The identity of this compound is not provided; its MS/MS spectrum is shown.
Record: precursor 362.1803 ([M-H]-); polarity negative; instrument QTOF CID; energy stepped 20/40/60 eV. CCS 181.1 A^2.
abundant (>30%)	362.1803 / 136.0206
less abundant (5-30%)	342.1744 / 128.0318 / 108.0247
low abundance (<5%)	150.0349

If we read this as [M-H]-, the neutral should be 362.1803 + 1.0073 = 363.1876 Da.
Of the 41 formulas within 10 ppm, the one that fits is C18H23F2N5O (+1.4 ppm, RDBE 9).
My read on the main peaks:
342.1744 C18H21FN5O-, loss of hydrogen fluoride (FH)
136.0206 C7H3FNO-, loss of C11H19FN4
128.0318 C6H4F2N-, loss of C12H18N4O
108.0247 C6H3FN-, loss of C12H19FN4O
Give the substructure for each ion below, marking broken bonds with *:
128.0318 *Nc1cc(F)ccc1F
It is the C18H23F2N5O compound drawn as CC(C)n1cnnc1C1CCCN(CC(=O)Nc2cc(F)ccc2F)C1.
